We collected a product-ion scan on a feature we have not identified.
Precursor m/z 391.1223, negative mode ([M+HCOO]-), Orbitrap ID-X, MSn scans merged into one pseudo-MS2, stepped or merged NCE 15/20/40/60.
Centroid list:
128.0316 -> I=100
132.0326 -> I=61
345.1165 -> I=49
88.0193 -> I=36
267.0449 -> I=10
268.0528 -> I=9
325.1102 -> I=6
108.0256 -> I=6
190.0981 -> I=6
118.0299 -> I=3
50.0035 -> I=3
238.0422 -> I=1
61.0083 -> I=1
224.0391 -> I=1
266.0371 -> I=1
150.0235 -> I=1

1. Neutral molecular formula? C17H16F2N4O2
2. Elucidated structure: CN(C)Cc1noc2ccc(NC(=O)Nc3c(F)cccc3F)cc12
